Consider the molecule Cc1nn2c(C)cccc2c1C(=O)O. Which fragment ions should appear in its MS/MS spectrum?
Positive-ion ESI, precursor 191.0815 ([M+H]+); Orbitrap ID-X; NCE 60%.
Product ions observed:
79.0541 59
94.0650 87
95.0490 69
104.0494 69
121.0760 99
132.0682 59
145.0761 100
146.0839 54
